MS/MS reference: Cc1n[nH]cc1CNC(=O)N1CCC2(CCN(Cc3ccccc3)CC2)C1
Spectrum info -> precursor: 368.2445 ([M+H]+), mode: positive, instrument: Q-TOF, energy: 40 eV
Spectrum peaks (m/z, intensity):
MZ,relative abundance
83.061,7.0
91.055,100.0
95.061,10.3
165.103,4.9
167.118,21.4
173.108,11.1
185.108,12.9
231.186,5.1
257.165,39.0
274.192,7.5
286.193,2.1
368.246,2.3
Ion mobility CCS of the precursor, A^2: 196.1
